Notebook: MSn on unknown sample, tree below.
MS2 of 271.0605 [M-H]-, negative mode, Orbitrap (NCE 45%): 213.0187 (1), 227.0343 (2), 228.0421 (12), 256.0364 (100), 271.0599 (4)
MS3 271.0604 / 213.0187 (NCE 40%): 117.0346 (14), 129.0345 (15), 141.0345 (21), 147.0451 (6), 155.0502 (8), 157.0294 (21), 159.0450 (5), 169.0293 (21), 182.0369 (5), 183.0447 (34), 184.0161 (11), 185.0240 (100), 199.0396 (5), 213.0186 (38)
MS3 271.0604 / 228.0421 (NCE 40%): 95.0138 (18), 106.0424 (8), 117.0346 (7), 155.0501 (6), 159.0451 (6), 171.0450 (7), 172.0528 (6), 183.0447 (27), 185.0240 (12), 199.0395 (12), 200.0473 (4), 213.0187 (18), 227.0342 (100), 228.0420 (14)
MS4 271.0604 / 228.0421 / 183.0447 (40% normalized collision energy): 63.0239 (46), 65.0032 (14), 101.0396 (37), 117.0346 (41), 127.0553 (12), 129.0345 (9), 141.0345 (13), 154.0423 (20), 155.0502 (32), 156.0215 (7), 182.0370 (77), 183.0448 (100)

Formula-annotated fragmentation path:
C15H11O5-, minus C3H6O gives C12H5O4-
C15H11O5-, minus C2H3O gives C13H8O4-, minus CHO2 gives C12H7O2-
- Formula: C15H12O5
- Is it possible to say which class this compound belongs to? Organoheterocyclic compounds > Benzopyrans > 1-benzopyrans
- Compound: Griseoxanthone C
- Structure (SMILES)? c1c(O)cc(C)c2c(=O)c3c(O)cc(OC)cc3oc12
- Which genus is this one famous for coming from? Penicillium
